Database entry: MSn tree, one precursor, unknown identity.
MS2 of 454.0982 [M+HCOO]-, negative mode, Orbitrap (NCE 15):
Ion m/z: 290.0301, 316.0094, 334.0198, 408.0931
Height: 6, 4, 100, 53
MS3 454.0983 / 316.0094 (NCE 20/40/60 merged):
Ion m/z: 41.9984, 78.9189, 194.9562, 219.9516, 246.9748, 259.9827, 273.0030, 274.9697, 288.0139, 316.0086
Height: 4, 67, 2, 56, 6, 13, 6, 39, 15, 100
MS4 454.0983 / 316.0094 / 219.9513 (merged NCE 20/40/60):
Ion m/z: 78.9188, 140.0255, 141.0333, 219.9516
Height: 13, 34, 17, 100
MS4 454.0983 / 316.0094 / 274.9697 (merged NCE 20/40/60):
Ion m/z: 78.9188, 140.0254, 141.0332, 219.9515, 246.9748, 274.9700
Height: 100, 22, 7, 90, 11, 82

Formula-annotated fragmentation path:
C19H25BrN3O5-, minus C5H14O4 gives C14H11BrN3O-, minus C6H8O gives C8H3BrN3-
C19H25BrN3O5-, minus C5H14O4 gives C14H11BrN3O-, minus C3H5 gives C11H6BrN3O-
{"formula": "C18H24BrN3O3", "smiles": "CC(C)(C)OC(=O)N1C2CCC(C2)C1C(=O)Nc1ccc(Br)cc1N"}
